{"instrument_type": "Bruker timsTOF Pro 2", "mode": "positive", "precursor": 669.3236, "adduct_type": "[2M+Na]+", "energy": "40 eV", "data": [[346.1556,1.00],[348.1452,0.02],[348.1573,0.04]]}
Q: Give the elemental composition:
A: C16H25N3O2S
Q: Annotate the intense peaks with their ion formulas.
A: 346.1556 C16H25N3NaO2S+
